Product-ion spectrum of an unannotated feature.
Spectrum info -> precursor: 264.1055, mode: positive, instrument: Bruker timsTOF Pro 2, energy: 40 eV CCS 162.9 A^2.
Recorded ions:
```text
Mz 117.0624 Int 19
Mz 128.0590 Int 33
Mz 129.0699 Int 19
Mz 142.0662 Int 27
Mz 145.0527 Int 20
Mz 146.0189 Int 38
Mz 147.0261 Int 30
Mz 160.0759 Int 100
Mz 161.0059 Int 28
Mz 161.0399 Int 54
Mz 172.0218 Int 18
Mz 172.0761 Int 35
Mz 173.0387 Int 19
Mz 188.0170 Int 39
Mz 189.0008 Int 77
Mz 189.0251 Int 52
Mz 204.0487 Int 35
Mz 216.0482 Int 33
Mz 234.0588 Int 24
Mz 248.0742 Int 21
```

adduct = [M+H]+
formula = C14H17NO2S
smiles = COc1nsc(CO)c1-c1cccc(C(C)C)c1
